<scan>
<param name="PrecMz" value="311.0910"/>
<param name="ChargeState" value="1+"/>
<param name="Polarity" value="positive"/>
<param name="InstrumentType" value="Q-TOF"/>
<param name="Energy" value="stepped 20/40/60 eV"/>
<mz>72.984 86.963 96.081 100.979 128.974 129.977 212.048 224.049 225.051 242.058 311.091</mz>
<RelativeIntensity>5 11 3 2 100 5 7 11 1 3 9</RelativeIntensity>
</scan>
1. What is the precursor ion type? [M+H]+
2. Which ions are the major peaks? 224.049 C11H11ClNO2+, 212.048 C10H11ClNO2+, 128.974 C5H2ClO2+, 96.081 C6H10N+, 72.984 C3H2Cl+
3. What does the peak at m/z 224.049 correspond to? C11H11ClNO2+
4. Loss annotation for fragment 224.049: C2H5N3O
5. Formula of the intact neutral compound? C13H15ClN4O3
6. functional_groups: amide; alcohol; piperidine; furan; aryl chloride
7. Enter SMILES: O=C(c1ccoc1Cl)N1CCCC(O)(Cn2ccnn2)C1
8. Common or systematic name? 1-(2-chlorofuran-3-carbonyl)-3-[(1H-1,2,3-triazol-1-yl)methyl]piperidin-3-ol
